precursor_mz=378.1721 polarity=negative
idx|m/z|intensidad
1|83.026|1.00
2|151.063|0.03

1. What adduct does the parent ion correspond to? [M-H]-
2. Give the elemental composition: C16H25N7O2S
3. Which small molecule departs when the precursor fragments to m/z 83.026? C13H21N5OS
4. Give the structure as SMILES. CCCCc1nnc(NC(=O)CN2CCN(Cc3noc(C)n3)CC2)s1
5. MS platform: Bruker timsTOF Pro 2
6. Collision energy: 40 eV
7. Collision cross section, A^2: 198.7
